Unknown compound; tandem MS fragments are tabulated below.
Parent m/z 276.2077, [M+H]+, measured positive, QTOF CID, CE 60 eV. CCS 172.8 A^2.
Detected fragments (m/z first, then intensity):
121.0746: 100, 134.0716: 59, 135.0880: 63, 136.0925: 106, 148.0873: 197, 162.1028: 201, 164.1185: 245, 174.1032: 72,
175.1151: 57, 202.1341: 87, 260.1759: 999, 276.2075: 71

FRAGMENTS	260.1759 C15H22N3O+; 164.1185 C9H14N3+; 162.1028 C9H12N3+; 148.0873 C8H10N3+; 121.0746 C7H9N2+
FORMULA	C16H25N3O
GROUPS	aniline nitrogen; pyrrolidine; pyrimidine
SMILES	Cc1cc(N2CCC3(CCCOC3)C2)nc(C(C)C)n1
